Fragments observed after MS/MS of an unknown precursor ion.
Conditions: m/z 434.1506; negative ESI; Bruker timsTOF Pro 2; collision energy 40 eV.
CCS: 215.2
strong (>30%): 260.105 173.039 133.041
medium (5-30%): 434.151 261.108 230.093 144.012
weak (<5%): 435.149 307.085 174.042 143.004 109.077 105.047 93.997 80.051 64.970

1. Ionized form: [M-H]-
2. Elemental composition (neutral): C19H25N5O5S
3. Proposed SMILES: CNS(=O)(=O)c1cc(C(=O)Nc2ccc(NC(=O)CN3CCOCC3)cc2)n(C)c1
